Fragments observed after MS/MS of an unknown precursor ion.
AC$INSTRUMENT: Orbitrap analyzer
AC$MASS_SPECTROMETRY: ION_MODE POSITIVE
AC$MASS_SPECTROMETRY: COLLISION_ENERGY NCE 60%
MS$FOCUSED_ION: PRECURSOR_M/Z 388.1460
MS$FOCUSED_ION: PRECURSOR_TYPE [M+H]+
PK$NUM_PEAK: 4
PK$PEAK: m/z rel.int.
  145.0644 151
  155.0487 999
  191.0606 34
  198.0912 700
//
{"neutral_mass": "387.1383", "precursor_ion": "C23H19FN3O2+", "formula": "C23H18FN3O2", "smiles": "O=C(NCCOc1ccc(-c2ccc(F)cc2)nn1)c1ccc2ccccc2c1"}
